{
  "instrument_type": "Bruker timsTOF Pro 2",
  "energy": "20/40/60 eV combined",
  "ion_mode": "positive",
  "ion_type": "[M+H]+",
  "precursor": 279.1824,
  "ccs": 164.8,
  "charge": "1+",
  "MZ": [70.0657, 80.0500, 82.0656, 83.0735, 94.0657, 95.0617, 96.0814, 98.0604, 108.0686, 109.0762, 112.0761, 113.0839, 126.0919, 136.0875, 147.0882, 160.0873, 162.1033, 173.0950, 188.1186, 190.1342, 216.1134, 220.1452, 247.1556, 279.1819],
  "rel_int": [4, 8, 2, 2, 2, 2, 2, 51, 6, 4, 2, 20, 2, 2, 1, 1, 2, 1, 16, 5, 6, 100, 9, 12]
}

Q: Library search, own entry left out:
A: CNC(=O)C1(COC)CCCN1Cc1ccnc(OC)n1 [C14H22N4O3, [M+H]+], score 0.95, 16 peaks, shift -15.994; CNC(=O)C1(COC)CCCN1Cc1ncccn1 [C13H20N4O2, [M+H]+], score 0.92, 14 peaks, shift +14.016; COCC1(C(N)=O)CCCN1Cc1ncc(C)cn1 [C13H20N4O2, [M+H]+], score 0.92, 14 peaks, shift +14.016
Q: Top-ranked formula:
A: C14H22N4O2
Q: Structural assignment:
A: c1c(C)ncnc1CN1CCCC1(COC)C(=O)NC
